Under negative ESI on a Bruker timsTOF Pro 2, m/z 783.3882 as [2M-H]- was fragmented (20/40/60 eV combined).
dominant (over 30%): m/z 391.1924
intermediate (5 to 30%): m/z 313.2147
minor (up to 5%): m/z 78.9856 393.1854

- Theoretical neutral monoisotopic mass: 392.1981
- What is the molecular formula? C17H32N2O6S
- Main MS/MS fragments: 313.2147 C16H29N2O4-, 78.9856 CH3O2S-
- Functional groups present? carboxylic acid, tertiary amine, sulfonamide, morpholine
- Best-matching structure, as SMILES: CC1CCCCC1OCCN1CCOC(CN(CC(=O)O)S(C)(=O)=O)C1
